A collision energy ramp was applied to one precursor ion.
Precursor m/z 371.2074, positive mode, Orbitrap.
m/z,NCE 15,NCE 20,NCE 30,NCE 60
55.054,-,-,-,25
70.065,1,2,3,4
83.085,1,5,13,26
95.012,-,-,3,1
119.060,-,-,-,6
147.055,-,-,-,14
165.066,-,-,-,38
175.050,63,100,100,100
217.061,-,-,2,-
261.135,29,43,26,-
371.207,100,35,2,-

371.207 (C20H27N4O3+) rules the low-energy spectrum, and 175.050 (C9H7N2O2+) rules the high-energy one.
1. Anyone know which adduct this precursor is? [M+H]+
2. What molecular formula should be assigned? C20H26N4O3
3. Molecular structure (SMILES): Cn1c(=O)[nH]c2ccc(C(=O)NC3CCN(C(=O)C4CCCCC4)C3)cc21
